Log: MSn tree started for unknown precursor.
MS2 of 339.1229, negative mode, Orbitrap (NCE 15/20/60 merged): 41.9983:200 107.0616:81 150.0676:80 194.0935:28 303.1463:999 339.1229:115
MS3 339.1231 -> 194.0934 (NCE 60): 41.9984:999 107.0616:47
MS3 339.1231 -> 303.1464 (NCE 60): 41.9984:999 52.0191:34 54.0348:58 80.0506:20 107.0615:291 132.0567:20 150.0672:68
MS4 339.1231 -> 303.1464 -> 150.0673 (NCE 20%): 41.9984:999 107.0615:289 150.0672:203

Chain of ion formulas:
C15H20ClN4O3- -(C6H8ClNO)-> C9H12N3O2-
C15H20ClN4O3- -(ClH)-> C15H19N4O3- -(C8H11NO2)-> C7H8N3O-
adduct: [M+Cl]-
formula: C15H20N4O3
smiles: Cc1noc(C)c1CNC(=O)c1n[nH]c2c1CC(C)OC2C
